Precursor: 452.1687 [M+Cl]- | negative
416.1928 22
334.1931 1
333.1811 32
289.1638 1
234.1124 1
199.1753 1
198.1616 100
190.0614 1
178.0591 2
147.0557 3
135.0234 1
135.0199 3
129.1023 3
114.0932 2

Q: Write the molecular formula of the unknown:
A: C18H26F3N5O3
Q: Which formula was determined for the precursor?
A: C18H26ClF3N5O3-
Q: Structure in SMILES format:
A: CCC(C)NC(=O)CN1CCN(C(=O)Nc2ccc(OCC(F)(F)F)nc2)CC1
Q: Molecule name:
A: 4-{[(butan-2-yl)carbamoyl]methyl}-N-[6-(2,2,2-trifluoroethoxy)pyridin-3-yl]piperazine-1-carboxamide
Q: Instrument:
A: Bruker timsTOF Pro 2
Q: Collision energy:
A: 40 eV
Q: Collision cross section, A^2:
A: 217.7
